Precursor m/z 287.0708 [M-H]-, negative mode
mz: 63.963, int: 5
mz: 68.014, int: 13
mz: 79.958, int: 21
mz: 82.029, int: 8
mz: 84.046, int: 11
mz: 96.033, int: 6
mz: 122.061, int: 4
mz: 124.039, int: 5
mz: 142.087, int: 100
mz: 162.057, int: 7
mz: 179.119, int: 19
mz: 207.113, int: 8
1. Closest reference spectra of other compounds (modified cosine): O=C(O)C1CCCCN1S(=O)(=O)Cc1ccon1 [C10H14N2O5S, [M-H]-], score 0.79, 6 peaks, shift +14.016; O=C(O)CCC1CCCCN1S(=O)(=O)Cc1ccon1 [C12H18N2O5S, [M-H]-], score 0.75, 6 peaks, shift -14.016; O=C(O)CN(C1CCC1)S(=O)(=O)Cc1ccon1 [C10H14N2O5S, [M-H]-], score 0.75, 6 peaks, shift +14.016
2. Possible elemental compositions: C11H16N2O5S (+0.3 ppm), C17H14F2S (-1.2 ppm), C11H13F5O3 (-1.4 ppm), C7H15F2N4O4P (-6.3 ppm); 51 CHNOPSFCl formulas within 10 ppm
3. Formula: C11H16N2O5S
4. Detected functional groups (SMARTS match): carboxylic acid; sulfonamide; piperidine
5. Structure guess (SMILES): O=S(=O)(Cc1ccon1)N1CCCCC1CC(=O)O
6. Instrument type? Bruker timsTOF Pro 2
7. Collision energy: 40 eV
8. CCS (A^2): 158.8
